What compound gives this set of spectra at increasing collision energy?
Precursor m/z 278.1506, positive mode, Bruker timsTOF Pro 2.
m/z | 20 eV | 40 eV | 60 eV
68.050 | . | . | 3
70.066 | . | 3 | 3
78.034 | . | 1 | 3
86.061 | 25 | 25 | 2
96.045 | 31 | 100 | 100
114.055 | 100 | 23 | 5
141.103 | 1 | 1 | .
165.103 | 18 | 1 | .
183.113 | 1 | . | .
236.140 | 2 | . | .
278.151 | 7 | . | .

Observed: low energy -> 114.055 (C5H8NO2+) base peak; high energy -> 96.045 (C5H6NO+) base peak.
{"adduct": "[M+H]+", "fragments": "165.103 C9H13N2O+, 114.055 C5H8NO2+, 96.045 C5H6NO+, 86.061 C4H8NO+", "formula": "C14H19N3O3", "smiles": "c1cc(OC2CCN(C(=O)CN(C)C(C)=O)C2)ccn1"}
